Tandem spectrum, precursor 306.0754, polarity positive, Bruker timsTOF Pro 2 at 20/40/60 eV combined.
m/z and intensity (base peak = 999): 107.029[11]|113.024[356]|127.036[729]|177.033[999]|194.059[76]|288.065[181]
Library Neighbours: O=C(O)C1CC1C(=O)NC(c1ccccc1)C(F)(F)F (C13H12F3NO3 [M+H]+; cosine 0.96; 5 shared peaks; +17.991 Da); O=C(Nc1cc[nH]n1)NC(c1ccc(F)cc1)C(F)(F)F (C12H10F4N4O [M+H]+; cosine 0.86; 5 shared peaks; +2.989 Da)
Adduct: [M+H]+
Neutral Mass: 305.0675
Candidate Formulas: C13H11F4NO3 (+2.0 ppm), C19H12FNS (+2.2 ppm), C8H18ClFN3O4P (-8.6 ppm); 61 CHNOPSFCl formulas within 10 ppm
Formula: C13H11F4NO3
Smiles: O=C(O)C1CC1C(=O)NC(c1ccc(F)cc1)C(F)(F)F
